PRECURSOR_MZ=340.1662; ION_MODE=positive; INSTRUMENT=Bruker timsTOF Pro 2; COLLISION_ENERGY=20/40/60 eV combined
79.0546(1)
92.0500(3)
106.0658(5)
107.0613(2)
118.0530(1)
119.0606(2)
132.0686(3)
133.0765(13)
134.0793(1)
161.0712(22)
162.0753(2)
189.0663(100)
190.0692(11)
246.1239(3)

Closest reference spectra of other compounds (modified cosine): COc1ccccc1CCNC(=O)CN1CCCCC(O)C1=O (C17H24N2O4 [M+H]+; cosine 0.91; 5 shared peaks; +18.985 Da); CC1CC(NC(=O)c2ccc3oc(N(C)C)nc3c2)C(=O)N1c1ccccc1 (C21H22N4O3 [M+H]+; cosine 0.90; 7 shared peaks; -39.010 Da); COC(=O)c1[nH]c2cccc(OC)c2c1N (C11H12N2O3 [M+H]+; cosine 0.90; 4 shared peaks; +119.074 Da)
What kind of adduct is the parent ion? [M+H]+
Exact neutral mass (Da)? 339.1583
Provide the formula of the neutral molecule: C19H21N3O3
Calculated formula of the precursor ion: C19H22N3O3+
Annotated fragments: 189.0663 C10H9N2O2+, 161.0712 C9H9N2O+, 133.0765 C8H9N2+, 132.0686 C8H8N2+, 106.0658 C7H8N+
Annotation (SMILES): CC(COc1ccccc1)NC(=O)c1ccc2c(c1)NC(=O)CN2C
